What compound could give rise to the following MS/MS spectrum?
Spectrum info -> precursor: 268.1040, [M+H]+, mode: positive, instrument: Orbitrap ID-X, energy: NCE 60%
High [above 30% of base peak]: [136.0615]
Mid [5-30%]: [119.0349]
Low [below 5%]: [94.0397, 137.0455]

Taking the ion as [M+H]+, the neutral mass is 268.1040 - 1.0073 = 267.0967 Da.
There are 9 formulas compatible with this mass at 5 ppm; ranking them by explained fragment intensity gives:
C10H13N5O4 -0.1 ppm, 100%
C11H14FN5S +5.0 ppm, 96%
C10H21NO3S2 +1.6 ppm, 4%
C8H15F2N5OS +0.7 ppm, 3%
C9H17NO8 +4.9 ppm, 0%
The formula C10H13N5O4 best accounts for the observed fragments, at -0.1 ppm and RDBE 7.
Top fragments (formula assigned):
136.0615 C5H6N5+, loss of an anhydropentose (C5H8O4); protonated adenine
119.0349 C5H3N4+, loss of C5H11NO4
Assigned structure Nc1ncnc2c1ncn2C1OC(CO)C(O)C1O; molecular formula C10H13N5O4.
From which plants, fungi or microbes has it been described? Crocus sativus, Ophiocordyceps sinensis, Panax ginseng, Isatis tinctoria and others
